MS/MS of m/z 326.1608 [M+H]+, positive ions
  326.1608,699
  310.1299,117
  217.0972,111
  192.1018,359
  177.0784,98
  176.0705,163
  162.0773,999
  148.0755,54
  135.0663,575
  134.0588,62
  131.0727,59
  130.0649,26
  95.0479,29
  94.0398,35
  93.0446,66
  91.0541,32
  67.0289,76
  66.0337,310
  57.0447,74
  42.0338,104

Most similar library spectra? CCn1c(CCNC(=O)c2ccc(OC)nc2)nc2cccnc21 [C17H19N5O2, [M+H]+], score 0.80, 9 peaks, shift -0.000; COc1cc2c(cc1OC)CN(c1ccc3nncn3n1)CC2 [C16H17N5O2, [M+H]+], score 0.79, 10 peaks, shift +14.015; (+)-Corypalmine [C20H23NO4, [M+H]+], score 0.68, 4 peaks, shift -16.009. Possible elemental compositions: C17H19N5O2 (-1.1 ppm), C14H25F2NO3S (+3.7 ppm), C11H25Cl2N7 (-4.1 ppm), C14H20FN5O3 (-4.6 ppm); 15 CHNOPSFCl formulas within 5 ppm. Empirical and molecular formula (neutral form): C17H19N5O2. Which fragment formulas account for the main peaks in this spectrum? 310.1299 C16H16N5O2+, 192.1018 C11H14NO2+, 177.0784 C10H11NO2+, 176.0705 C10H10NO2+, 162.0773 C7H8N5+, 135.0663 C6H7N4+, 134.0588 C6H6N4+, 42.0338 C2H4N+. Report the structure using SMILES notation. COc1cc2c(cc1OC)CN(c1ccc3nnc(C)n3n1)CC2. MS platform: Orbitrap ID-X, MSn scans merged into one pseudo-MS2. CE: merged NCE 20/40/45/60.
